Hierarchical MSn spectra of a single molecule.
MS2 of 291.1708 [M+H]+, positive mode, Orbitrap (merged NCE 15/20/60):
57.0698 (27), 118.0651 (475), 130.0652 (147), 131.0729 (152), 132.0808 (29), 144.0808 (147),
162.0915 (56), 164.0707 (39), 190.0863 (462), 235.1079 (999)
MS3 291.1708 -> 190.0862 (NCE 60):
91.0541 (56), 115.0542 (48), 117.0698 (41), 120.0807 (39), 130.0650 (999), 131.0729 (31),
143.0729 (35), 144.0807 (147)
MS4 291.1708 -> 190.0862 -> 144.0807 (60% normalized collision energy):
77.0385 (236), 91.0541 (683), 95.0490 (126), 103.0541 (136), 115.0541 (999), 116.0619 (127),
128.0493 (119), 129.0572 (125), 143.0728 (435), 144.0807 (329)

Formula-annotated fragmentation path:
C16H23N2O3+ -(C5H11NO)-> C11H12NO2+ -(CH2O2)-> C10H10N+
Q: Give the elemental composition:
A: C16H22N2O3
Q: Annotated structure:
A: CC(C)(C)OC(=O)CN1C(=O)C(N)CCc2ccccc21
